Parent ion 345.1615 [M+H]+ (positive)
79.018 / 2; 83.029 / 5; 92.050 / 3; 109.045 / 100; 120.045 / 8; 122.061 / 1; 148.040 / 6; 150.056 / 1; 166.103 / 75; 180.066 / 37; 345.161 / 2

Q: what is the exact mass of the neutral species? 344.1536. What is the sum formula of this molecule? C19H21FN2O3. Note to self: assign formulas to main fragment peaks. 180.066 C9H10NO3+, 166.103 C10H13FN+, 109.045 C7H6F+. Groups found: ester, amide, methoxy, benzene ring, aryl fluoride. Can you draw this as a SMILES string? COC(=O)c1c(C)[nH]c(C(=O)N(Cc2ccccc2F)C2CC2)c1C. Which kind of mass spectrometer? Bruker timsTOF Pro 2. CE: 20/40/60 eV combined. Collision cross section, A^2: 181.2.
